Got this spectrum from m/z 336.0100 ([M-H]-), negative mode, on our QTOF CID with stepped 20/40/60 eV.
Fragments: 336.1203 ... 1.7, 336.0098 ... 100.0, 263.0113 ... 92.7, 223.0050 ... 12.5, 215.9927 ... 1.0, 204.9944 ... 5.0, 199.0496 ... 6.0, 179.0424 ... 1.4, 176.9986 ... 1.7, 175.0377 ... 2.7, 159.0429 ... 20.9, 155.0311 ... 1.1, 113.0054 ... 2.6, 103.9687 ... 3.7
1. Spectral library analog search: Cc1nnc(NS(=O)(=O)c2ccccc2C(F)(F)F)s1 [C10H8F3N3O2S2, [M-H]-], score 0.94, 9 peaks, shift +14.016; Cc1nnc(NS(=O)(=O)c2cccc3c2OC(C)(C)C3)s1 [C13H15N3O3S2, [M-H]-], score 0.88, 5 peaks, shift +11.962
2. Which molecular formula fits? C11H10F3N3O2S2
3. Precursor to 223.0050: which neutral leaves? C3H3N3S
4. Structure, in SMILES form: Cc1nnc(NS(=O)(=O)c2cc(C(F)(F)F)ccc2C)s1
5. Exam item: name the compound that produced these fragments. 2-methyl-N-(5-methyl-1,3,4-thiadiazol-2-yl)-5-(trifluoromethyl)benzene-1-sulfonamide
